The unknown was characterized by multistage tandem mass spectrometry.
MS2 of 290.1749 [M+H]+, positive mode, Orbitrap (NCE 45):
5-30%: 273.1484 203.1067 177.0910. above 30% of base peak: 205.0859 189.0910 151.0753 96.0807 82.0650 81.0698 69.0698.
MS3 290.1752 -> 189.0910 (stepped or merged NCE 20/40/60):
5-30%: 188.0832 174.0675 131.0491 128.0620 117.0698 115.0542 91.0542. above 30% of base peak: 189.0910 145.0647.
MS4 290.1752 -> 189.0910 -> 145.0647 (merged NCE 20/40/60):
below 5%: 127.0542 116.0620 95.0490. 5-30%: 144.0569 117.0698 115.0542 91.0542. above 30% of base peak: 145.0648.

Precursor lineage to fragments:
C17H24NO3+ -(C5H11NO)-> C12H13O2+ -(C2H4O)-> C10H9O+
Give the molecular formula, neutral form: C17H23NO3
Enter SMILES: COc1cc2c(cc1OC)C(=O)C(CC1CCNCC1)C2
